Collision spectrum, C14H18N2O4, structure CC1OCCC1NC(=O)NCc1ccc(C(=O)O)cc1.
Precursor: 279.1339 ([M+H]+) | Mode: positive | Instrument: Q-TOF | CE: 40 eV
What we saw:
135.0449 <100>, 84.0819 <78>, 107.0500 <64>, 102.0921 <38>, 85.0657 <12>, 72.0817 <7>, 77.0399 <4>
CCS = 165.6
